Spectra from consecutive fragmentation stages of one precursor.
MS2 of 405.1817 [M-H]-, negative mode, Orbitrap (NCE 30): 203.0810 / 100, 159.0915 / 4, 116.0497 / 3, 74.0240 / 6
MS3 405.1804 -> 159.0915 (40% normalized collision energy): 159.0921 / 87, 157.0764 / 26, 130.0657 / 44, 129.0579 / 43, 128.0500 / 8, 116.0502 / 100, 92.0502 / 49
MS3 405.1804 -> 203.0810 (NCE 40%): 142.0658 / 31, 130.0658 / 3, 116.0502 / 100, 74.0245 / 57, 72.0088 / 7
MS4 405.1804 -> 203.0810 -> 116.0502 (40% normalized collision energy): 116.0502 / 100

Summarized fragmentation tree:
C24H25N2O4- -(C14H14O4)-> C10H11N2-
C24H25N2O4- -(C13H14O2)-> C11H11N2O2- -(C3H5NO2)-> C8H6N-
{"formula": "C24H26N2O4", "smiles": "CC1(C)CCc2cc(CC(=O)NC(Cc3c[nH]c4ccccc34)C(=O)O)ccc2O1"}
